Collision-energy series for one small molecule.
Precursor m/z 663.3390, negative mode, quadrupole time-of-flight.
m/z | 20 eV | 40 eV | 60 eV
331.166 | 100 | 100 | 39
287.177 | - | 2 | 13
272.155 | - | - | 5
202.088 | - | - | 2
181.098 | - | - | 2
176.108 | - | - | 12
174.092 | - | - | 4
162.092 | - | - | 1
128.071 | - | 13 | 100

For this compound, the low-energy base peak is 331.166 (C18H23N2O4-) and the high-energy base peak is 128.071 (C6H10NO2-).
Q: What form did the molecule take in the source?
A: [2M-H]-
Q: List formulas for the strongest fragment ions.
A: 331.166 C18H23N2O4-; 287.177 C17H23N2O2-; 176.108 C11H14NO-; 128.071 C6H10NO2-
Q: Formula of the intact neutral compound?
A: C18H24N2O4
Q: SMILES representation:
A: Cc1ccc(C)c(C(=O)N(C)CC(=O)N2CCC(C(=O)O)CC2)c1
